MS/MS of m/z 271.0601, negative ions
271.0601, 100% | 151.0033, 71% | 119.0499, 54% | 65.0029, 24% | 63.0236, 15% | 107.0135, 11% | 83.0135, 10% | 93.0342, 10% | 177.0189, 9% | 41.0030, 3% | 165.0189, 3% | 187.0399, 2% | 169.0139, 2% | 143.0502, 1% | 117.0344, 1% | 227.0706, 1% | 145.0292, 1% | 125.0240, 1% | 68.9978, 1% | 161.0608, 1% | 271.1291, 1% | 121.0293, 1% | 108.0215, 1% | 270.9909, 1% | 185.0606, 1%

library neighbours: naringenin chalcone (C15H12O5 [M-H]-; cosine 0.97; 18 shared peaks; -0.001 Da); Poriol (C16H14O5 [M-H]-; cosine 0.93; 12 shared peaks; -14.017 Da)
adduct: [M-H]-
candidate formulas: C10H12F4O4 (+0.8 ppm), C9H21O3PS2 (+1.5 ppm), C8H9FN6O4 (+1.6 ppm), C13H14F2O2S (-3.2 ppm), C15H12O5 (-4.0 ppm); 18 CHNOPSFCl formulas within 5 ppm
formula: C15H12O5
fragments: 151.0033 C7H3O4-; 119.0499 C8H7O-; 107.0135 C6H3O2-; 93.0342 C6H5O-; 63.0236 C5H3-
class: Flavans
np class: Shikimates and Phenylpropanoids; Flavonoids
name: naringenin
smiles: O=C1CC(c2ccc(O)cc2)Oc2cc(O)cc(O)c21
reported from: Solanum lycopersicum, Prunus persica, Prunus avium, Helichrysum arenarium, among others
instrument: Orbitrap ID-X
collision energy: NCE 20/30/60 merged
